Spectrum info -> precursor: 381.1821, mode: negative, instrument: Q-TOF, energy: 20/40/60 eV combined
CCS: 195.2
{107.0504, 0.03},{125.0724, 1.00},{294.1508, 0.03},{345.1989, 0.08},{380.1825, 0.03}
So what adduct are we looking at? [M+Cl]-
Monoisotopic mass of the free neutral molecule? 346.2117
Molecular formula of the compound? C17H26N6O2
Tentative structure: COC1CC(c2nc(C3CC3)n[nH]2)N(Cc2noc(C(C)(C)C)n2)C1
